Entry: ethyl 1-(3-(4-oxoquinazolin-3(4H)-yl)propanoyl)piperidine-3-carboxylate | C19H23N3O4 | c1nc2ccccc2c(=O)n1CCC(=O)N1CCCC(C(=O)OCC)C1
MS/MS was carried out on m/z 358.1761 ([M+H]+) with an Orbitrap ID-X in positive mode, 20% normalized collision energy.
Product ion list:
mz,intensity
147.0552,5
158.1174,7
166.0862,4
201.0657,100
212.1281,44
340.1642,2
358.1758,44
